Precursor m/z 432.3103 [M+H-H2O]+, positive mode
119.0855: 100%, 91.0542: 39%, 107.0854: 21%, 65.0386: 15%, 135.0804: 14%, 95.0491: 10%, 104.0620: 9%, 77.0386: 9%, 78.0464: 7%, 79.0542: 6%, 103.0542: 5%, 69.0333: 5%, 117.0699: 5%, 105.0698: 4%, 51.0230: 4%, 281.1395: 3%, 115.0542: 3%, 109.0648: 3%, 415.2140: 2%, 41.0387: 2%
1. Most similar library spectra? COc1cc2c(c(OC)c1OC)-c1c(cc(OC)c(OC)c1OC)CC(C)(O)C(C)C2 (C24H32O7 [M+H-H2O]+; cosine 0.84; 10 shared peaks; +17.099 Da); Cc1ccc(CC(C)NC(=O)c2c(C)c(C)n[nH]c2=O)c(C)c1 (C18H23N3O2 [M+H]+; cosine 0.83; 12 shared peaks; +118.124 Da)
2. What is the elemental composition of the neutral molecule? C26H43NO5
3. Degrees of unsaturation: 6
4. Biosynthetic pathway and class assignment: Terpenoids; Steroids
5. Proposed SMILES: CC(CCC(=O)NCC(=O)O)C1CCC2C3CCC4CC(O)CCC4(C)C3CC(O)C12C
6. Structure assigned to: Glycodeoxycholic acid
7. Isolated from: Streptomyces nigra, Caenorhabditis elegans
8. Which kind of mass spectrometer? Orbitrap ID-X, MSn scans merged into one pseudo-MS2
9. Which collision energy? merged NCE 15/20/40/60
